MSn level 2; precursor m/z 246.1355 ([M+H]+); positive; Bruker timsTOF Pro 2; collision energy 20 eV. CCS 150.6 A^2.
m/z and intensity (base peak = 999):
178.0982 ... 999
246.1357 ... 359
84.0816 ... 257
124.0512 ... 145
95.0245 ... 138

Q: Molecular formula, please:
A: C12H15N5O
Q: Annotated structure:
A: O=C(c1ccn[nH]1)N1CCCC(n2cccn2)C1
Q: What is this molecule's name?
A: 3-(1H-pyrazol-1-yl)-1-(1H-pyrazole-5-carbonyl)piperidine
